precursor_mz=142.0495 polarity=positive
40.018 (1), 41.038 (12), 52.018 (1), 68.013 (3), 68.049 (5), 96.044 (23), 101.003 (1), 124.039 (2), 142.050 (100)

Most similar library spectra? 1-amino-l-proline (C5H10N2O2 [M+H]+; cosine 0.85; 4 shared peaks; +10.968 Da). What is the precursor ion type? [M+H]+. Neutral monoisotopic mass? 141.0426. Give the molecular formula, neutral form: C6H7NO3. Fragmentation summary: 96.044 C5H6NO+; 68.049 C4H6N+; 68.013 C3H2NO+. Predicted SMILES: CCc1nc(C(=O)O)co1. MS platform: Orbitrap ID-X. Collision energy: merged NCE 20/45/60.
